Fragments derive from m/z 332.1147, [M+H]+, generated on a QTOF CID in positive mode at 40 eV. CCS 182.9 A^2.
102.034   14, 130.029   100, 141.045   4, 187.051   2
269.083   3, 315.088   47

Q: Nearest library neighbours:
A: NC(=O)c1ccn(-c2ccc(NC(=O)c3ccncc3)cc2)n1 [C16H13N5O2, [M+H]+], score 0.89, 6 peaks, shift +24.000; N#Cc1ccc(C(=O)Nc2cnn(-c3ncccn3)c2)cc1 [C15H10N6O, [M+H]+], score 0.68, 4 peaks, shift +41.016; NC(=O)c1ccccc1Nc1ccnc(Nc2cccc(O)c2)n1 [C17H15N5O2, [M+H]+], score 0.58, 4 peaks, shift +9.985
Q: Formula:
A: C18H13N5O2
Q: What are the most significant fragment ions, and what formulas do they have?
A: 315.088 C18H11N4O2+, 130.029 C8H4NO+, 102.034 C7H4N+
Q: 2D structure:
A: N#Cc1cccc(C(=O)Nc2ccc(-n3ccc(C(N)=O)n3)cc2)c1
Q: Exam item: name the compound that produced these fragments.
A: 1-[4-(3-cyanobenzamido)phenyl]-1H-pyrazole-3-carboxamide
